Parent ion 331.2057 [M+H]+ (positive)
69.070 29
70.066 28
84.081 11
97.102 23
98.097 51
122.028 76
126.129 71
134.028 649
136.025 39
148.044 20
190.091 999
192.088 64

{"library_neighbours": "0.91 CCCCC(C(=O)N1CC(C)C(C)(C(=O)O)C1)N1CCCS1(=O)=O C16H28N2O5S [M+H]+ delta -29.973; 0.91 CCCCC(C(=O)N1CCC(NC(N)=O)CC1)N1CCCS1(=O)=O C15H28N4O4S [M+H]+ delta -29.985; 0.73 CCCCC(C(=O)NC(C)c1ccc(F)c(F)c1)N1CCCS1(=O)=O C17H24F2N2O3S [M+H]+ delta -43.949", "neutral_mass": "330.1977", "candidate_formulas": "C11H25F3N6O2 (-2.1 ppm), C16H30N2O3S (+2.1 ppm), C13H26N6O4 (-9.5 ppm), C14H29F3N2OS (+9.6 ppm); 22 CHNOPSFCl formulas within 10 ppm", "formula": "C16H30N2O3S", "smiles": "CCCCC(C(=O)NC1CCCC(C)C1)N1CCCS1(=O)=O", "name": "2-(1,1-dioxo-1lambda6,2-thiazolidin-2-yl)-N-(3-methylcyclohexyl)hexanamide", "instrument": "Bruker timsTOF Pro 2", "collision_energy": "40 eV", "ccs": "182.2"}
